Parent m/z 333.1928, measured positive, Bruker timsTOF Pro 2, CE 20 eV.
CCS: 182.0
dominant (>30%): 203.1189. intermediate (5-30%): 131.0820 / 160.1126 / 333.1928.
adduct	[M+H]+
formula	C17H24N4O3
rdbe	8
smiles	NC(=O)C1CN(C(=O)NC2CCCN(c3ccccc3)C2)CCO1
